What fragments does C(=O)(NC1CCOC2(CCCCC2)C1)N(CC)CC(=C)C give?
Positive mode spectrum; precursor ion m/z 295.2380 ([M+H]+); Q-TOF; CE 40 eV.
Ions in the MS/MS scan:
Mass, Abundance, assignment
199.145, 28, C10H19N2O2+
169.134, 24, C9H17N2O+
143.118, 110, C7H15N2O+
135.118, 105, C10H15+
126.092, 1000, C7H12NO+
109.101, 93, C8H13+
107.086, 124, C8H11+
100.113, 785, C6H14N+
99.081, 21, C6H11O+
98.097, 106, C6H12N+
98.061, 305, C5H8NO+
93.070, 210, C7H9+
91.055, 38, C7H7+
81.071, 118, C6H9+
79.055, 137, C6H7+
77.039, 50, C6H5+
72.082, 28, C4H10N+
67.055, 64, C5H7+
CCS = 171.1
